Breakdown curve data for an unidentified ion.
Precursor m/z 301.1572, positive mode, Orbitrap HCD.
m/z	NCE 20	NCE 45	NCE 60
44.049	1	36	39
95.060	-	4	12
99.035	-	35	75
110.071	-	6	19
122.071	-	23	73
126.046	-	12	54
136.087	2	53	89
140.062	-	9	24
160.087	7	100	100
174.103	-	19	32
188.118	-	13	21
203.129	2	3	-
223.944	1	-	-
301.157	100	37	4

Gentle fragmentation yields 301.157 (C15H18FN6+) as the main ion, while stronger fragmentation makes 160.087 (C9H10N3+) the main ion.
Ionized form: [M+H]+
What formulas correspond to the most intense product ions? 188.118 C11H14N3+; 174.103 C10H12N3+; 160.087 C9H10N3+; 140.062 C6H7FN3+; 136.087 C7H10N3+; 126.046 C5H5FN3+; 122.071 C6H8N3+; 110.071 C5H8N3+
What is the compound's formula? C15H17FN6
Which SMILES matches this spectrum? c1(C)ccnc(N2CC3CN(c4ncncc4F)CC3C2)n1
